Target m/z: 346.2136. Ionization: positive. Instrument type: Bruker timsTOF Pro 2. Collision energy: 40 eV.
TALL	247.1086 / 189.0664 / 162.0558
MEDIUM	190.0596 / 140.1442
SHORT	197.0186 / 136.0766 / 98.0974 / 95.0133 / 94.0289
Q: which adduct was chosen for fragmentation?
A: [M+H]+
Q: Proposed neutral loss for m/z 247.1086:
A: C6H13N
Q: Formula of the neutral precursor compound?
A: C19H27N3O3
Q: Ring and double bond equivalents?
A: 8
Q: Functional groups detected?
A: amide; tertiary amine; piperidine; furan
Q: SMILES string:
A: C(C)(CN1CCC(C)CC1)NC(=O)Cc1nc(-c2ccco2)oc1C
